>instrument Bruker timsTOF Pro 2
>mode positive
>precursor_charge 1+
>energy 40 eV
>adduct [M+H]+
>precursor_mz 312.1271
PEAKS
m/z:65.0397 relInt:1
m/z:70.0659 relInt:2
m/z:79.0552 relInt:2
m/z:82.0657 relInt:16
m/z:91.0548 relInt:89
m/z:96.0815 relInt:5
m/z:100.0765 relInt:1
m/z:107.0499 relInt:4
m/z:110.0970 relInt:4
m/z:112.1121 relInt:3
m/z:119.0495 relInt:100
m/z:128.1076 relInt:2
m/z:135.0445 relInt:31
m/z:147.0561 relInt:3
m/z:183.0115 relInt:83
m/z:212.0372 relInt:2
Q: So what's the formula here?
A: C15H21NO4S
Q: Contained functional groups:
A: alcohol; sulfonamide; benzene ring; piperidine
Q: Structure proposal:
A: CCC1(O)CCN(S(=O)(=O)c2cccc3c2OCC3)CC1
